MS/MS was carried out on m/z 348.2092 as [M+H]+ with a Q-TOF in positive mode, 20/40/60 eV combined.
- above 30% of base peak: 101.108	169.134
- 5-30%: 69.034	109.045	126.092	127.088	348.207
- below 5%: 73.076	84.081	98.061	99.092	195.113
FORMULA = C19H26FN3O2
SMILES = CC(Cc1ccccc1F)NC(=O)N1CCCN(C(=O)C2CC2)CC1
